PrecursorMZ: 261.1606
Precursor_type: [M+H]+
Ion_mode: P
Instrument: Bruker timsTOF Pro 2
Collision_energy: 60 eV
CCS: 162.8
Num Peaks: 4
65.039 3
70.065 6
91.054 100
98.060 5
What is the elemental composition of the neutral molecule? C15H20N2O2. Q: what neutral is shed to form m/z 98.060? C10H13NO. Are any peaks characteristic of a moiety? 91.054 = benzyl/tropylium. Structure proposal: C(C)(CNC(=O)C1CCCC(=O)N1)c1ccccc1.
